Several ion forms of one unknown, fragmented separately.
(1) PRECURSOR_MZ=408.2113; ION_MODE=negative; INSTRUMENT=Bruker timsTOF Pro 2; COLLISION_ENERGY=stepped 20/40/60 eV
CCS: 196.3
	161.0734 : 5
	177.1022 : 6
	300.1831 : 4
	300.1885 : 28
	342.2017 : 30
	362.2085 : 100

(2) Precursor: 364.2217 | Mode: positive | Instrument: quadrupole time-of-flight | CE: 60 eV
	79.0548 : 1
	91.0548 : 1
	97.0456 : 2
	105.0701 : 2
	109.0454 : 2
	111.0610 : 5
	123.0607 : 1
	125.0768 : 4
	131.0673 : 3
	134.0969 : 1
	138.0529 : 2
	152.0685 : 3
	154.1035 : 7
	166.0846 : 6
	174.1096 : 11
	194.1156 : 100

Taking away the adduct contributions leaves 363.2131 from 408.2113 as [M+HCOO]-; 363.2144 from 364.2217 as [M+H]+.
Formula	C17H28F3N3O2
Fragments	from the [M+H]+ precursor, 194.1156 C9H15F3N+, 174.1096 C9H14F2N+, 166.0846 C7H11F3N+, 152.0685 C6H9F3N+, 111.0610 C7H8F+
Smiles	CC(=O)N1CCC(NC(=O)CN2CCC(C(F)(F)F)C(C)(C)C2)CC1
